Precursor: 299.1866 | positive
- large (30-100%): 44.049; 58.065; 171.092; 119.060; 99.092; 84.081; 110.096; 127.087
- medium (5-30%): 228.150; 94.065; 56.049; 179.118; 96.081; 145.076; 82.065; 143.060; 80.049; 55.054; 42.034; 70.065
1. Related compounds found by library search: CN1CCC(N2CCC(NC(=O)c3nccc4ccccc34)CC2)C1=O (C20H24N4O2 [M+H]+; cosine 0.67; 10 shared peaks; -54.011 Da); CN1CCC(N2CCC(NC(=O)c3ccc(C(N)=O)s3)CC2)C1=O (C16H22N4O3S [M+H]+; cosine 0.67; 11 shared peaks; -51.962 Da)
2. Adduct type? [M+H]+
3. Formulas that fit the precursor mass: C17H22N4O (-0.1 ppm), C13H27FO6 (+0.5 ppm), C9H26N6O3S (+2.1 ppm); 8 CHNOPSFCl formulas within 5 ppm
4. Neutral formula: C17H22N4O
5. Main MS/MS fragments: 171.092 C11H11N2+, 127.087 C6H11N2O+, 119.060 C7H7N2+, 110.096 C7H12N+, 99.092 C5H11N2+, 84.081 C5H10N+, 58.065 C3H8N+, 44.049 C2H6N+
6. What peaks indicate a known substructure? 84.081 = tetrahydropyridinium (piperidine type)
7. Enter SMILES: CN1CCC(N2CCC(c3c[nH]c4ncccc34)CC2)C1=O
8. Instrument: Orbitrap ID-X
9. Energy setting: 60% (normalized)
